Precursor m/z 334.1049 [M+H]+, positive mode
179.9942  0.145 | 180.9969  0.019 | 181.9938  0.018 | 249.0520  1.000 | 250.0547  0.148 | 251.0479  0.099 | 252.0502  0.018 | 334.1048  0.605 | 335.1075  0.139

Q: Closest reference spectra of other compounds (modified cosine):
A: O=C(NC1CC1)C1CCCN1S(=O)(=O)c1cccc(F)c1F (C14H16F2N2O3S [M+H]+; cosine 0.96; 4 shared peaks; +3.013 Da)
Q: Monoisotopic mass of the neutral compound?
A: 333.0970
Q: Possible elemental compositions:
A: C16H19N3OS2 (+2.0 ppm), C10H21FNO8P (-3.8 ppm), C12H25ClFNO2S2 (-6.9 ppm), C10H19ClF3N5S (-7.7 ppm); 70 CHNOPSFCl formulas within 10 ppm
Q: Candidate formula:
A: C16H19N3OS2
Q: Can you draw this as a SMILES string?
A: C(=O)(NC1CC1)C1CCCN1Cc1csc(-c2ccsc2)n1
Q: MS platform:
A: Bruker timsTOF Pro 2
Q: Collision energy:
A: 20 eV
Q: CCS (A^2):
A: 176.7
